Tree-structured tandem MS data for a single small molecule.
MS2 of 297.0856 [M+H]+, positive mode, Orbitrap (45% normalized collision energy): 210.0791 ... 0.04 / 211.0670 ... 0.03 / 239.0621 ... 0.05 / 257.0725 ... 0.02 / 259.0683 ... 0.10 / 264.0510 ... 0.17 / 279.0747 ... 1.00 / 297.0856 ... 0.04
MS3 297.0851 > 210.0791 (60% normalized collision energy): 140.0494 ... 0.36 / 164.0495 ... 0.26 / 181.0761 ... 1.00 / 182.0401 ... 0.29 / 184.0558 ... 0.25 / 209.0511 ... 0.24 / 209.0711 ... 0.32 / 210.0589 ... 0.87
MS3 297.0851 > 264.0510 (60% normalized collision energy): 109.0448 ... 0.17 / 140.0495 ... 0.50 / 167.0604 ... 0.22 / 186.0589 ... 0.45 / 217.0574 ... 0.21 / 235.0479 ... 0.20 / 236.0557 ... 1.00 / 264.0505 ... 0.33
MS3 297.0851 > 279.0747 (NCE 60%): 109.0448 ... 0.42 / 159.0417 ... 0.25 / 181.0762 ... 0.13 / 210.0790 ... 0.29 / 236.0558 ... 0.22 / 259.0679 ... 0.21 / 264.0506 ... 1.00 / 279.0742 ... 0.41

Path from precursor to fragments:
C14H12F3N2O2+ -(CH2F3O)-> C13H10N2O+
C14H12F3N2O2+ -(CH5O)-> C13H7F3N2O+
C14H12F3N2O2+ -(H2O)-> C14H10F3N2O+
- State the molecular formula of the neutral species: C14H11F3N2O2
- What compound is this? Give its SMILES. Cc1c(Nc2ncccc2C(=O)O)cccc1C(F)(F)F
- Compound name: Flunixin
